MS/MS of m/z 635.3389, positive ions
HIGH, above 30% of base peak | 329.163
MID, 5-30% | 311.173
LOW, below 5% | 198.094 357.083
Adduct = [2M+Na]+
Neutral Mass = 306.1744
Formula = C17H23FN2O2
Fragments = 329.163 C17H23FN2NaO2+
Instrument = Bruker timsTOF Pro 2
Collision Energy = 40 eV
Ccs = 243.4
